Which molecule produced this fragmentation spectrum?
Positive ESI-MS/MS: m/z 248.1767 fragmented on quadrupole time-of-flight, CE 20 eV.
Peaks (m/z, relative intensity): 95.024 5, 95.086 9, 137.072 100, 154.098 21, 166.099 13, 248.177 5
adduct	[M+H-H2O]+
neutral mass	265.1790
fragments	166.099 C8H12N3O+, 154.098 C7H12N3O+, 137.072 C7H9N2O+, 95.086 C7H11+, 95.024 C4H3N2O+
formula	C14H23N3O2
rdbe	5
groups	amide, alcohol, pyrazole
smiles	CC(C)n1ccc(C(=O)NCC2(O)CCCC2C)n1
